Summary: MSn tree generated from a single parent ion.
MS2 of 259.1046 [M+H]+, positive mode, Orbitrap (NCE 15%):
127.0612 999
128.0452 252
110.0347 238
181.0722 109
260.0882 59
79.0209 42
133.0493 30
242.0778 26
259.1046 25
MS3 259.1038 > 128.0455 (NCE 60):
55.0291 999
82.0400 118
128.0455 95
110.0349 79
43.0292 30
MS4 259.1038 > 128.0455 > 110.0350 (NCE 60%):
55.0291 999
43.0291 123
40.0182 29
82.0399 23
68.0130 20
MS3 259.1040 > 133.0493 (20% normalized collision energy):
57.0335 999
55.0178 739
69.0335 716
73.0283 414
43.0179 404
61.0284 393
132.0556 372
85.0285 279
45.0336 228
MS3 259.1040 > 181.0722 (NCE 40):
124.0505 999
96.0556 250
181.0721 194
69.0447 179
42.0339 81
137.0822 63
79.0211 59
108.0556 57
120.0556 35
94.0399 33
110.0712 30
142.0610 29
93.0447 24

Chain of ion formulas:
C9H15N4O5+ -(C4H6N4O)-> C5H9O4+
C9H15N4O5+ -(C2H6O3)-> C7H9N4O2+
formula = C9H14N4O5
class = Nucleosides, nucleotides, and analogues > Imidazole ribonucleosides and ribonucleotides
np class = Carbohydrates / Nucleosides
smiles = O=C(N)c1ncn(C2OC(CO)C(O)C2O)c1N
name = Acadesine
reported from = Neurospora crassa
